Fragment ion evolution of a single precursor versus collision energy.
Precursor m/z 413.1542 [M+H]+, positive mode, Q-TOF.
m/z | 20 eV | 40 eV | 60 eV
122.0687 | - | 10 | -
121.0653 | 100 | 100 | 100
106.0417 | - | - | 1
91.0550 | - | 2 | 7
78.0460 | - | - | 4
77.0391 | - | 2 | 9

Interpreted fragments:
121.0653 C8H9O+
Proposed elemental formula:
C22H24N2O4S
Report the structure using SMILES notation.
COc1ccc(CN(Cc2ncc(-c3ccccc3)o2)C2CCS(=O)(=O)C2)cc1
